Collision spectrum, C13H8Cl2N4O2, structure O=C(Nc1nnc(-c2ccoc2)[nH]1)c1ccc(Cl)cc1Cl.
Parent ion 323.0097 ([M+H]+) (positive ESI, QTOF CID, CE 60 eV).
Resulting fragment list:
```text
144.9609 [1.00]
108.9841 [0.49]
172.9602 [0.47]
74.0157 [0.05]
```
